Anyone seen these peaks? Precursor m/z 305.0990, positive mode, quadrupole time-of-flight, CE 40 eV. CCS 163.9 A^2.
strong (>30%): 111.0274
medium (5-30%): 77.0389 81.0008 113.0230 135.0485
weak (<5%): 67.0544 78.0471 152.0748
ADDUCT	[M+H]+
NEUTRAL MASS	304.0915
FRAGMENTS	135.0485 C5H11O2S+; 111.0274 C6H7S+; 81.0008 CH5O2S+
FORMULA	C12H20N2O3S2
RDBE	4
GROUPS	sulfone; urea; thiophene
SMILES	CC(CCS(C)(=O)=O)NC(=O)NC(C)c1cccs1
